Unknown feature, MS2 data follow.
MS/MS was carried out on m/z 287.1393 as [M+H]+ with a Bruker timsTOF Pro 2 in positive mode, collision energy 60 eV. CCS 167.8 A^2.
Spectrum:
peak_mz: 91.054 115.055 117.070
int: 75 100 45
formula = C16H18N2O3
smiles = O=C(CCN1C(=O)CCC1=O)NCC=Cc1ccccc1
